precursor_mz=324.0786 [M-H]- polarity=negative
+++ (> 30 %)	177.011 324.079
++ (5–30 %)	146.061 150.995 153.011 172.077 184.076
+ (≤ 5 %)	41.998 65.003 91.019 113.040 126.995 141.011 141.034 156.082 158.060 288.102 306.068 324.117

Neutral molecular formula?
C19H16ClNO2
Note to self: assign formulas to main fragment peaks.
184.076 C12H10NO-; 177.011 C10H6ClO-; 172.077 C11H10NO-; 153.011 C8H6ClO-; 150.995 C8H4ClO-; 146.061 C9H8NO-; 141.034 C10H5O-; 65.003 C4HO-
Which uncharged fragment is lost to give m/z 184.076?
C7H5ClO
Enter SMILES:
Cc1cccc(C)c1NC(=O)C1=Cc2cc(Cl)ccc2OC=C1
Which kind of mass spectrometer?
Orbitrap ID-X, MSn scans merged into one pseudo-MS2
Collision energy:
stepped or merged NCE 20/40/45/60
